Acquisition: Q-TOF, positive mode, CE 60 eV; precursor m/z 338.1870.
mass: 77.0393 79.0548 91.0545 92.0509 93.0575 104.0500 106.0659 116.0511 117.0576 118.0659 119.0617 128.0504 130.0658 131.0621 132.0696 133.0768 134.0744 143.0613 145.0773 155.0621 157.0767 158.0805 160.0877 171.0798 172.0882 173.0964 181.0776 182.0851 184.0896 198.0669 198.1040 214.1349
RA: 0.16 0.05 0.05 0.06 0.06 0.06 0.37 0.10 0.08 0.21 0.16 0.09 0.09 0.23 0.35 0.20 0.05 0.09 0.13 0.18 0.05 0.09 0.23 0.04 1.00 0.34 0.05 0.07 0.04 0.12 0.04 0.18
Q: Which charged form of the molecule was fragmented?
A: [M+H]+
Q: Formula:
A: C20H23N3O2
Q: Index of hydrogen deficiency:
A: 11
Q: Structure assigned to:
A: N-[3-(cyclopropylmethyl)-1-phenyl-1H-pyrazol-5-yl]-5-oxaspiro[2.4]heptane-1-carboxamide
Q: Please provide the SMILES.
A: O=C(Nc1cc(CC2CC2)nn1-c1ccccc1)C1CC12CCOC2
